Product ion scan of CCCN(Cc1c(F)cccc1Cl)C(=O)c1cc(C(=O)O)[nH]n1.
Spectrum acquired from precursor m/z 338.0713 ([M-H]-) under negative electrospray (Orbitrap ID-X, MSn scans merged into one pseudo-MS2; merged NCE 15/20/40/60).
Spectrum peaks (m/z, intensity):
**30-100%** 189.0223 217.0173 274.0749 [C14H13ClN3O-]
**5-30%** 65.0143 [C3HN2-] 153.0457 188.0146 216.0094 261.0070 [C12H6ClN2O3-] 318.0646 [C15H13ClN3O3-]
**0-5%** 208.0532 [C11H11ClNO-] 219.0691 253.0546
